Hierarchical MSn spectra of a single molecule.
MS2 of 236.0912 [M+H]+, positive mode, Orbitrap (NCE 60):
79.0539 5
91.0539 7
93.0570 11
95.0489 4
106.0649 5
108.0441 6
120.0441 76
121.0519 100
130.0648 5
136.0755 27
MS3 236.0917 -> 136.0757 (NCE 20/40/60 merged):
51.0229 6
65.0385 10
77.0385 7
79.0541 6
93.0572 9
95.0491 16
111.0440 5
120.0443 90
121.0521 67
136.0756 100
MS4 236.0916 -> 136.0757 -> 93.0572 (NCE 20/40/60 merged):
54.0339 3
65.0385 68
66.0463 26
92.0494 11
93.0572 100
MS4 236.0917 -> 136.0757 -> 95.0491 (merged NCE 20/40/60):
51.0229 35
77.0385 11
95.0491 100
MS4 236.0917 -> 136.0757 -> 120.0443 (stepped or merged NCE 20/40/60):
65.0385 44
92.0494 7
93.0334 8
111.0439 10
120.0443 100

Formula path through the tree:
C12H14NO4+ -(C4H4O3)-> C8H10NO+ -(C2H3O)-> C6H7N+
C12H14NO4+ -(C4H4O3)-> C8H10NO+ -(C2H3N)-> C6H7O+
C12H14NO4+ -(C4H4O3)-> C8H10NO+ -(CH4)-> C7H6NO+
{"formula": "C12H13NO4", "smiles": "O=C(O)C1CC(=O)N(c2ccccc2OC)C1"}
